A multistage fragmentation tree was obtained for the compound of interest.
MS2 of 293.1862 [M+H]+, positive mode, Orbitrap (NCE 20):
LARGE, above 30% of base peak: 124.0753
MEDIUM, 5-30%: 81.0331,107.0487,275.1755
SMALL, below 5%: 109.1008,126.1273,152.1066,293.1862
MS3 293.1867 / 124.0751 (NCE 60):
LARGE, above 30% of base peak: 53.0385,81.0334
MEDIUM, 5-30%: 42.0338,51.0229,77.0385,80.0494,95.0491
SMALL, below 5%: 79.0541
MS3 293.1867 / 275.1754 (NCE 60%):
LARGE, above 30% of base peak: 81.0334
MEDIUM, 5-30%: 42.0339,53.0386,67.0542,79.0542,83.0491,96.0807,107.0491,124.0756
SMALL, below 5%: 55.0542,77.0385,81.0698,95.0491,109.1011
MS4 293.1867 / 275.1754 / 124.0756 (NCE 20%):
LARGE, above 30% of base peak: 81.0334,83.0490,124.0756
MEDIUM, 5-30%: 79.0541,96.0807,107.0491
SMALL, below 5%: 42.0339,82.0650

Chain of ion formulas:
C16H25N2O3+, minus C9H15NO2 gives C7H10NO+
C16H25N2O3+, minus H2O gives C16H23N2O2+, minus C9H13NO gives C7H10NO+
Deduce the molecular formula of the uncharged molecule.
C16H24N2O3
SMILES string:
O=C(NCCC1CCCCC1O)NC1CC1c1ccco1
